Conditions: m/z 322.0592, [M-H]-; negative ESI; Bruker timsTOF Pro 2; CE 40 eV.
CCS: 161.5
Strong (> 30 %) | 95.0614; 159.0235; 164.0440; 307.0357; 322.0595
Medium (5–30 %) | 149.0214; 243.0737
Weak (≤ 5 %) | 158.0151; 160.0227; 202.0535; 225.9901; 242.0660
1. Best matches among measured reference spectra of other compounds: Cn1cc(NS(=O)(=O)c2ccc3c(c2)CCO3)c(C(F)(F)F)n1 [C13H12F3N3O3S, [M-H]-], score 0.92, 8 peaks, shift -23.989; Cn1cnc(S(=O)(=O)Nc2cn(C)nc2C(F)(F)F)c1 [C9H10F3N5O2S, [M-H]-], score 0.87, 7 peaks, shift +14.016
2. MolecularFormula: C10H12F3N5O2S
3. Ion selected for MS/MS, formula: C10H11F3N5O2S-
4. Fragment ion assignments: 164.0440 C5H5F3N3-, 159.0235 C5H7N2O2S-, 95.0614 C5H7N2-
5. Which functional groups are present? sulfonamide, pyrazole, trifluoromethyl
6. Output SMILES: Cc1cnn(C)c1S(=O)(=O)Nc1cn(C)nc1C(F)(F)F
